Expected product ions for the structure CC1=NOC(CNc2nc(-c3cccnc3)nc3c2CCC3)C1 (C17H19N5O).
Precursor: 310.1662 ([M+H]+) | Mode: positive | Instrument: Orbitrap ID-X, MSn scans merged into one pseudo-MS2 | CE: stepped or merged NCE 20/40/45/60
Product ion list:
Medium (5-30%): m/z 80.049; 105.045; 107.060; 146.071; 196.087; 211.098; 213.113; 225.114; 226.134; 255.124
Large (>30%): m/z 253.145; 310.166
